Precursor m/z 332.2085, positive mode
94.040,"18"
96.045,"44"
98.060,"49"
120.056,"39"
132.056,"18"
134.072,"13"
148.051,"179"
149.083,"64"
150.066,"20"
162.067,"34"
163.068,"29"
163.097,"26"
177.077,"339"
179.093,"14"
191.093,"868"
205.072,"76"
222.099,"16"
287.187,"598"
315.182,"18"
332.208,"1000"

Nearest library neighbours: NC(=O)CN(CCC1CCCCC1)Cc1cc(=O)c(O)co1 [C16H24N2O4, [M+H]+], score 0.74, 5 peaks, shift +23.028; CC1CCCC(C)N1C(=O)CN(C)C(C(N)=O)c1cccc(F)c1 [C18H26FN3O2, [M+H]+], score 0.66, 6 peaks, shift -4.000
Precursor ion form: [M+H]+
Formula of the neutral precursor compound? C17H25N5O2
What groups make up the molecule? amide, tertiary amine, pyrazole, pyrimidine
Inferred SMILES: NC(=O)CN(CCC1CCCCC1)Cc1cc(=O)n2nccc2[nH]1
MS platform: Bruker timsTOF Pro 2
Which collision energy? 20/40/60 eV combined
Collision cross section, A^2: 180.5
